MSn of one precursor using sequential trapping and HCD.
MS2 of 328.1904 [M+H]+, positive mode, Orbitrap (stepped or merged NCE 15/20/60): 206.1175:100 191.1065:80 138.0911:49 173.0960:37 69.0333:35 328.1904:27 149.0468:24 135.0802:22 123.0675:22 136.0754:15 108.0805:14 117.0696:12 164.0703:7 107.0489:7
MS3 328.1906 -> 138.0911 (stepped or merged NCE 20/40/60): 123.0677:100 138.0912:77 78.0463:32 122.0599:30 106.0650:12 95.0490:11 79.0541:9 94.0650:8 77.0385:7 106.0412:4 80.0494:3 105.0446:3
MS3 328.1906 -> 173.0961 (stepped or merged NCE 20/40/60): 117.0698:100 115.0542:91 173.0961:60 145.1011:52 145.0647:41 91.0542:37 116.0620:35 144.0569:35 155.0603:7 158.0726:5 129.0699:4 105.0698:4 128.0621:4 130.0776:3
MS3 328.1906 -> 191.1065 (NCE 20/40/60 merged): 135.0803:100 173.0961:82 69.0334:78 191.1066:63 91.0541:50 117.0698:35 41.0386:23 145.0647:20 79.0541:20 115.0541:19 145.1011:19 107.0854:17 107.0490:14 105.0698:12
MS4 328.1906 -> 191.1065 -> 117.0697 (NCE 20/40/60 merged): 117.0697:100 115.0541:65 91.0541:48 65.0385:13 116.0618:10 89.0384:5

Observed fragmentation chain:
C20H26NO3+ -(C12H14O2)-> C8H12NO+
C20H26NO3+ -(C8H13NO2)-> C12H13O+
C20H26NO3+ -(C8H11NO)-> C12H15O2+ -(C3H6O2)-> C9H9+
{"formula": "C20H25NO3", "smiles": "CCc1ccc(OCCCC(=O)Nc2cc(C)ccc2OC)cc1"}
